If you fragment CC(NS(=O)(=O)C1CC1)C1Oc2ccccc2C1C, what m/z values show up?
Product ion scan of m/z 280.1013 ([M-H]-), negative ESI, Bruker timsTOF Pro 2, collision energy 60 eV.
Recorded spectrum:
61.9708 6 NOS-
63.9630 19 O2S-
77.9784 2 CH2O2S-
78.9734 20 HNO2S-
79.9824 100 H2NO2S-
105.0024 41 C3H5O2S-
106.0430 6 C7H6O-
119.0494 4 C8H7O-
120.0115 51 C3H6NO2S-
133.0661 21 C9H9O-
160.0437 6 C6H10NO2S-
CCS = 164.2
